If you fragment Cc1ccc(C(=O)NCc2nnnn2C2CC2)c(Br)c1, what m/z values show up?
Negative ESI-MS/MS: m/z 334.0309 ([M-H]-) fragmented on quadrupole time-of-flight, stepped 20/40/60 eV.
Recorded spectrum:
**+++ [> 30 %]** 78.919,334.033,81.046
**++ [5–30 %]** 164.056
CCS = 168.6
